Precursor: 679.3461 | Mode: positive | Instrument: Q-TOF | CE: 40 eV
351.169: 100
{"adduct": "[2M+Na]+", "formula": "C19H24N2O3", "fragments": "351.169 C19H24N2NaO3+"}
